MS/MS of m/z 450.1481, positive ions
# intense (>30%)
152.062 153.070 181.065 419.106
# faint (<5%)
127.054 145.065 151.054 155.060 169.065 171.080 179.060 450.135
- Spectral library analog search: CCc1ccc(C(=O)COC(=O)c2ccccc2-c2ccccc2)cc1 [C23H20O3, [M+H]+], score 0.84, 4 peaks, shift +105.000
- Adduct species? [M+H]+
- Calc. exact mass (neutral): 449.1409
- Formulas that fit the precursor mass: C24H23N3O4S (-0.2 ppm), C14H26F6NO6P (+1.4 ppm), C25H16FN7O (+1.8 ppm), C14H32N3O7PS2 (-2.5 ppm), C20H22F2N5O3P (-4.5 ppm); 120 CHNOPSFCl formulas within 5 ppm
- What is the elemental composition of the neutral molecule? C24H23N3O4S
- Interpreted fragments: 419.106 C23H19N2O4S+, 181.065 C13H9O+, 152.062 C12H8+
- Inferred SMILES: CNC(=O)c1c(NC(=O)c2ccc(-c3ccccc3)cc2)sc2c1CCN(C(=O)OC)C2
- Instrument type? Orbitrap ID-X, MSn scans merged into one pseudo-MS2
- Collision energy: stepped or merged NCE 15/20/40/60
